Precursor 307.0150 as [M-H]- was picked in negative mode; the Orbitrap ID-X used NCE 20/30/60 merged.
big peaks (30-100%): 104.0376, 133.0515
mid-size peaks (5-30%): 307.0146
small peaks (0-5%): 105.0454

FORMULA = C13H10Cl2N4O
SMILES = Oc1c(Cl)cc(Cl)cc1CNc1ccc2n[nH]nc2c1
